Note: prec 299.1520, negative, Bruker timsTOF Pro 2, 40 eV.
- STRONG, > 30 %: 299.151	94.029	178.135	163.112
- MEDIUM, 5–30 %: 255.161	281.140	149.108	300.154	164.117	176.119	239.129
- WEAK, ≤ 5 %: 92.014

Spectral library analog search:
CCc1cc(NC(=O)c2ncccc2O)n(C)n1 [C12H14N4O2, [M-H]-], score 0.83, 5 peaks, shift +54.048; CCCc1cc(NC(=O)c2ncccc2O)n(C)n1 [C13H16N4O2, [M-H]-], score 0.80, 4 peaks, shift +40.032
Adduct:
[M-H]-
Possible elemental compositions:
C9H20N10S (-0.1 ppm), C16H20N4O2 (+2.2 ppm), C11H26FN2O4P (-7.1 ppm); 25 CHNOPSFCl formulas within 10 ppm
Determine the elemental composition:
C16H20N4O2
Formula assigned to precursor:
C16H19N4O2-
Canonical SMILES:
Cn1nc(C2CCCCC2)cc1NC(=O)c1cccnc1O
